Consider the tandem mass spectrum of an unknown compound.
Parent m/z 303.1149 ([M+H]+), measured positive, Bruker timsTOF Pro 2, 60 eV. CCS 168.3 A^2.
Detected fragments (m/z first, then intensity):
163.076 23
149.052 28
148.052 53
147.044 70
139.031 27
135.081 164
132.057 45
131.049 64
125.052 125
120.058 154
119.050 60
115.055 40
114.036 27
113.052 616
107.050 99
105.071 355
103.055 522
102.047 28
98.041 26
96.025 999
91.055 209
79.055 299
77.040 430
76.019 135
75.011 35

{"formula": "C16H15FN2O3", "smiles": "c12ccc(OC)cc1CC(C(=O)Nc1ccc(F)cn1)CO2"}
